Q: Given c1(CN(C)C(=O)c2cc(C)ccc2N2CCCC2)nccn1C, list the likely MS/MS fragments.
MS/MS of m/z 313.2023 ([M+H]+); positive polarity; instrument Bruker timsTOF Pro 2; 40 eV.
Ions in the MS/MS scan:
<peaks>
188.1078,"1.000"
170.0972,"0.940"
155.0736,"0.375"
154.0661,"0.115"
143.0861,"0.082"
128.0626,"0.055"
153.0700,"0.049"
168.0813,"0.043"
95.0603,"0.036"
169.0881,"0.030"
160.0765,"0.030"
146.0609,"0.027"
145.0883,"0.020"
</peaks>
CCS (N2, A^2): 169.7
